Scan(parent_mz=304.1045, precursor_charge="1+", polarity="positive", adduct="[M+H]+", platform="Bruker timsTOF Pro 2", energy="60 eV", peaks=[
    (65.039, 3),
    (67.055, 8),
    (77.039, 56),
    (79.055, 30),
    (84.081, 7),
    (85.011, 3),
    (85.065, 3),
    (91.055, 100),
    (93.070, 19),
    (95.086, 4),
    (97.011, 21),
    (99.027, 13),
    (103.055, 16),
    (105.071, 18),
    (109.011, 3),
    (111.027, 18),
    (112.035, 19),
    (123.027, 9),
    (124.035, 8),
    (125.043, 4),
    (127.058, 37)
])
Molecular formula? C13H21NO3S2
Enter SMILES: c1(S(=O)(=O)NC2CCCOC2)ccc(C(C)(C)C)s1
Record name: 5-tert-butyl-N-[(3R)-oxan-3-yl]thiophene-2-sulfonamide
